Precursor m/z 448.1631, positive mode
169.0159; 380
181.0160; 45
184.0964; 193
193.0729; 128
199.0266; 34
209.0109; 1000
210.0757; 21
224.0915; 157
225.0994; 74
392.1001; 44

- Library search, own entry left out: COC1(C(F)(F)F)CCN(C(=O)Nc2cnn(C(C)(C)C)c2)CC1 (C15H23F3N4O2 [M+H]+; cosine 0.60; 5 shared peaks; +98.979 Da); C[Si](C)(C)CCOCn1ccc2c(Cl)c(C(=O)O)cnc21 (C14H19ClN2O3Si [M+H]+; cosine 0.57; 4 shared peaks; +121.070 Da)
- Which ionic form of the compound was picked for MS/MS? [M+H]+
- Neutral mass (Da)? 447.1561
- Formulas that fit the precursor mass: C12H24ClF2N9O5 (+0.3 ppm), C22H26ClN3O5 (-0.6 ppm), C16H18F5N9O (+0.8 ppm), C20H22FN5O6 (+0.9 ppm), C17H29ClF3N3O3S (-2.7 ppm); 103 CHNOPSFCl formulas within 5 ppm
- Which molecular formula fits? C22H26ClN3O5
- SMILES: c1(OC)c(OC)cc(NC(=O)Cn2c3ccc(Cl)cc3c(=O)n2C(C)(C)C)cc1OC
- Which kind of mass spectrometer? Orbitrap ID-X
- Energy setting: NCE 30%
